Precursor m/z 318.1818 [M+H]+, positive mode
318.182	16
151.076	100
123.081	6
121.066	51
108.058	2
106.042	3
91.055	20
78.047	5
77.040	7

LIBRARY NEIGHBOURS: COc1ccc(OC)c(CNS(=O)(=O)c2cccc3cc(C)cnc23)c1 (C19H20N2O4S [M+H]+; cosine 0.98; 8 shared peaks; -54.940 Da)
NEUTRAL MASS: 317.1739
FORMULA: C17H23N3O3
SMILES: COc1ccc(OC)c(CNc2nnc(CC3CCCC3)o2)c1
INSTRUMENT: Bruker timsTOF Pro 2
COLLISION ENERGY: 20/40/60 eV combined
CCS: 181.1
